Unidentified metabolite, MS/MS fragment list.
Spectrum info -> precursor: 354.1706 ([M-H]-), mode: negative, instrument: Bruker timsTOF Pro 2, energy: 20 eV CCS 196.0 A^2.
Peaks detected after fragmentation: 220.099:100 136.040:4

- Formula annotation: C21H25NO4
- Which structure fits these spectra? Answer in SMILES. Cc1cc(CNC(=O)c2ccccc2OCC2CCCO2)cc(C)c1O
